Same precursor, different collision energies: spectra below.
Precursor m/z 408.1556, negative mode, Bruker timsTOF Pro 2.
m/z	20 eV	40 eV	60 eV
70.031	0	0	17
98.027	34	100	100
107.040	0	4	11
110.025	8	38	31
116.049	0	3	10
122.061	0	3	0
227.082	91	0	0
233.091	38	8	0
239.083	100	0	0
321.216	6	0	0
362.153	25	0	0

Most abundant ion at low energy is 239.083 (C14H11N2O2-); at high energy it is 98.027 (C4H4NO2-).
Question: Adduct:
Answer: [M+HCOO]-
Question: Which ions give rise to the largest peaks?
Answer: 362.153 C21H20N3O3-, 239.083 C14H11N2O2-, 227.082 C13H11N2O2-, 110.025 C5H4NO2-, 98.027 C4H4NO2-, 70.031 C3H4NO-
Question: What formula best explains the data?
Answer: C21H21N3O3
Question: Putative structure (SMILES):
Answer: C(NC(=O)C1CC(=O)N(c2ccccc2OC)C1)c1cc2ccccc2[nH]1
Question: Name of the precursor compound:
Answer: N-[(1H-indol-2-yl)methyl]-1-(2-methoxyphenyl)-5-oxopyrrolidine-3-carboxamide
